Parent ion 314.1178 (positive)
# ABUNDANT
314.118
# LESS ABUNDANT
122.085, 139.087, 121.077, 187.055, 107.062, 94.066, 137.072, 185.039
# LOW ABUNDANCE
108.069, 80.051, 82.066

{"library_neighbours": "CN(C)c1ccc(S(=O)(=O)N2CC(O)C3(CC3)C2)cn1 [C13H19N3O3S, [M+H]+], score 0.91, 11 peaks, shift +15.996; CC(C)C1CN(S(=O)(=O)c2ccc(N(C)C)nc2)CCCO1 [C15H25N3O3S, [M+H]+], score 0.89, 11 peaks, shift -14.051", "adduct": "[M+H]+", "candidate_formulas": "C13H19N3O4S (+2.9 ppm), C18H16FNO3 (-2.9 ppm), C12H24ClNO4S (-3.0 ppm); 46 CHNOPSFCl formulas within 10 ppm", "formula": "C13H19N3O4S", "groups": "carboxylic acid; sulfonamide; pyridine; pyrrolidine", "smiles": "CC1CN(S(=O)(=O)c2ccc(N(C)C)nc2)CC1C(=O)O", "instrument": "Bruker timsTOF Pro 2", "collision_energy": "stepped 20/40/60 eV", "ccs": "170.4"}
